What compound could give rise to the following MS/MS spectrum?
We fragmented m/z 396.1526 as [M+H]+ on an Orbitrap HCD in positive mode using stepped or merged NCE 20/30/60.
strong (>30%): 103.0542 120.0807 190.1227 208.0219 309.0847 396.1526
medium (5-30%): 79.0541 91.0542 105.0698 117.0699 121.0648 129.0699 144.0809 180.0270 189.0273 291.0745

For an [M+H]+ ion, the uncharged species has mass 396.1526 - 1.0073 = 395.1453 Da.
Of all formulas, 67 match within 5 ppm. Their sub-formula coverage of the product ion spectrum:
C17H17N9O3 -0.3 ppm, 100%
C19H20F3N3O3 -0.9 ppm, 100%
C14H21ClF3N7O +1.3 ppm, 99%
C16H21N5O7 +3.1 ppm, 98%
Candidates C19H20F3N3O3 and C17H17N9O3 explain the spectrum equally; C19H20F3N3O3 is correct (-0.9 ppm, RDBE 10).
Fragment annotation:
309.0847 C15H12F3N2O2+, loss of morpholine (C4H9NO)
190.1227 C12H16NO+, loss of C7H5F3N2O2
189.0273 C7H4F3N2O+, loss of C12H17NO2
120.0807 C8H10N+, loss of C11H11F3N2O3
105.0698 C8H9+, loss of C11H12F3N3O3
103.0542 C8H7+, loss of C11H14F3N3O3
91.0542 C7H7+, loss of C12H14F3N3O3; benzyl/tropylium
Substructure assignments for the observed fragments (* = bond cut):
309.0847 *CC(NC(=O)c1cc(C(F)(F)F)c[nH]c1=O)c1ccccc1
190.1227 *C(CN1CCOCC1)c1ccccc1
120.0807 *CC(N*)c1ccccc1
105.0698 *CC(*)c1ccccc1
Answer: C19H20F3N3O3, FC(F)(F)c1c[nH]c(=O)c(C(=O)NC(CN2CCOCC2)c2ccccc2)c1
